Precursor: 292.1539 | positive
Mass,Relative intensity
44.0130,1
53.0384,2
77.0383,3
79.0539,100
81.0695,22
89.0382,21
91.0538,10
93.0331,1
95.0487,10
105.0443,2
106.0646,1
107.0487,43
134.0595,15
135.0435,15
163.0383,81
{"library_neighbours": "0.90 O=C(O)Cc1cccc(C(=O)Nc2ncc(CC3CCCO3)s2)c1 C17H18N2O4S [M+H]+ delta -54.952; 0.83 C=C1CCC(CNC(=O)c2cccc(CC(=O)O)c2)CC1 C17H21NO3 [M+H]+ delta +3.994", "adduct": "[M+H]+", "formula": "C16H21NO4", "fragments": "163.0383 C9H7O3+; 107.0487 C7H7O+; 89.0382 C7H5+; 81.0695 C6H9+; 79.0539 C6H7+", "smiles": "OC(=O)Cc1cccc(C(=O)NC2CCCCC2OC)c1", "instrument": "Orbitrap ID-X", "collision_energy": "60% (normalized)"}
